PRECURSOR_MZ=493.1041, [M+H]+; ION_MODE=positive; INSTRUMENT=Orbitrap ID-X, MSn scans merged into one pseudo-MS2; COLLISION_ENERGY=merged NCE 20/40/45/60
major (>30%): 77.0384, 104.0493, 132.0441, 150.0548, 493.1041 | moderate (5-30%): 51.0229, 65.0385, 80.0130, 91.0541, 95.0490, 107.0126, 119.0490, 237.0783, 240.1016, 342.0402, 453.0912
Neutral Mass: 492.0967
Precursor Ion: C23H20F3N2O5S+
Fragments: 150.0548 C8H8NO2+, 132.0441 C8H6NO+, 104.0493 C7H6N+, 91.0541 C7H7+, 77.0384 C6H5+
Diagnostic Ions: 91.0541 = benzyl/tropylium; 77.0384 = phenyl
Formula: C23H19F3N2O5S
Rdbe: 14
Smiles: O=C(Nc1ccc2c(c1)OCCO2)c1ccc(CNS(=O)(=O)c2cccc(C(F)(F)F)c2)cc1
